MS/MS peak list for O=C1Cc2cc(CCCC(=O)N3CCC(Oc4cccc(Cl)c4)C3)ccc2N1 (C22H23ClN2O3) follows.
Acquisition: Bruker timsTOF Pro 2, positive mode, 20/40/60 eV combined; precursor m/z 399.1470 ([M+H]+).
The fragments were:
abundant (>30%): m/z 399.1484 / 202.0873 / 198.0691
less abundant (5-30%): m/z 146.0616 / 266.0955 / 156.0818 / 184.0767 / 160.0765 / 98.0610 / 138.0928 / 174.0922 / 118.0662
